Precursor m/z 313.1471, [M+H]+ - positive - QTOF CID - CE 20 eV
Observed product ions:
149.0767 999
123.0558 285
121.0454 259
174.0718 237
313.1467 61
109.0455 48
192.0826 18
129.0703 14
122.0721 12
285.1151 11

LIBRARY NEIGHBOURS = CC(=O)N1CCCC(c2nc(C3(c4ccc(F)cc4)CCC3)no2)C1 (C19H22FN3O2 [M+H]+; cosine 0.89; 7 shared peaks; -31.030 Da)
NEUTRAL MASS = 312.1386
CANDIDATE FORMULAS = C11H25ClN4O2S (+3.7 ppm), C17H17FN4O (+3.8 ppm), C16H21FO5 (+8.1 ppm); 36 CHNOPSFCl formulas within 10 ppm
FORMULA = C17H17FN4O
PRECURSOR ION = C17H18FN4O+
FRAGMENTS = 149.0767 C10H10F+, 123.0558 C6H7N2O+, 121.0454 C8H6F+, 109.0455 C7H6F+
SMILES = Cc1cn(C)nc1-c1nc(C2(c3ccc(F)cc3)CCC2)no1
NAME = 5-(1,4-dimethyl-1H-pyrazol-3-yl)-3-[1-(4-fluorophenyl)cyclobutyl]-1,2,4-oxadiazole
